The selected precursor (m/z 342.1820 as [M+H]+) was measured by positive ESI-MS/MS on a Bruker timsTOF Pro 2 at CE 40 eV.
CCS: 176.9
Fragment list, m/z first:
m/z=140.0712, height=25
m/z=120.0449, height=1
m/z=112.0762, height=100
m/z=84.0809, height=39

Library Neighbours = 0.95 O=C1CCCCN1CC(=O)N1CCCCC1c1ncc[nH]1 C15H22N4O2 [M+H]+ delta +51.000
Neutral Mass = 341.1739
Formula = C19H23N3O3
Precursor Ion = C19H24N3O3+
Fragments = 140.0712 C7H10NO2+; 112.0762 C6H10NO+; 84.0809 C5H10N+
Smiles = C1CCCN(C(=O)CN2CCCCC2=O)C1c1nc2ccccc2o1
